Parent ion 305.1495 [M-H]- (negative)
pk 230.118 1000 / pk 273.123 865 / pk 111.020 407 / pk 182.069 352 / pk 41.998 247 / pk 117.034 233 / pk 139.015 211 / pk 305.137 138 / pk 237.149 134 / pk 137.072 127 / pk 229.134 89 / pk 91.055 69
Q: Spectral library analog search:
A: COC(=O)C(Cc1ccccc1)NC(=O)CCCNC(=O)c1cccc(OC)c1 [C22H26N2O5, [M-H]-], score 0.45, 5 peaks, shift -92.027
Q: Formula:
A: C16H22N2O4
Q: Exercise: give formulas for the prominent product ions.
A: 273.123 C15H17N2O3-; 230.118 C14H16NO2-; 182.069 C8H10N2O3-; 111.020 C4H3N2O2-; 41.998 CNO-
Q: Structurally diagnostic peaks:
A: 41.998 = cyanate
Q: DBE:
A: 7
Q: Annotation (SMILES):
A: COC1(CC(C)C)NC(=O)C(O)(Cc2ccccc2)NC1=O
Q: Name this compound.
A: Diatretol
Q: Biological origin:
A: Lepista sordida, Clitocybe diatreta
Q: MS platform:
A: Orbitrap ID-X
Q: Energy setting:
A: NCE 15/20/60 merged
